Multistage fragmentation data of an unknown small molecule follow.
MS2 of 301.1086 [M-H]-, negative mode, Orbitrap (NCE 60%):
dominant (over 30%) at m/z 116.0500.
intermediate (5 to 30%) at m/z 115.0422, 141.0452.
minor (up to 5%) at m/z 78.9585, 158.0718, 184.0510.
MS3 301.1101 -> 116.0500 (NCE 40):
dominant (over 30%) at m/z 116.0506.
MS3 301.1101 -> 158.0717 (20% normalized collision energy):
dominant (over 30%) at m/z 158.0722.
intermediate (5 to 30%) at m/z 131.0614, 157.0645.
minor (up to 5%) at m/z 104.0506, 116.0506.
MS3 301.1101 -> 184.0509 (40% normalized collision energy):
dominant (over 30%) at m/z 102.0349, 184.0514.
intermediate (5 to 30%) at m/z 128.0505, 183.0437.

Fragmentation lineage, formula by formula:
C18H13N4O- -(C10H7N3O)-> C8H6N-
C18H13N4O- -(C9H5NO)-> C9H8N3-
C18H13N4O- -(C8H7N)-> C10H6N3O-
What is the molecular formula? C18H14N4O. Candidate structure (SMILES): O=C(Nc1cn[nH]c1-c1ccccc1)c1ccc2[nH]ccc2c1.
